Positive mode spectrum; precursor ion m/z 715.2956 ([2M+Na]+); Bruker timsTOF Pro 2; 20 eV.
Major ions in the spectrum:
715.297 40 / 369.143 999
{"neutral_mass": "346.1529", "formula": "C18H22N2O5", "fragments": "369.143 C18H22N2NaO5+"}
